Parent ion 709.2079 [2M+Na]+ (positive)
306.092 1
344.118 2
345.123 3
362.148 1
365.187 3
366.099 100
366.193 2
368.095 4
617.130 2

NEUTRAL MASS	343.1090
FORMULA	C15H21NO6S
RDBE	6
INSTRUMENT	Bruker timsTOF Pro 2
COLLISION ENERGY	20 eV
CCS	256.2
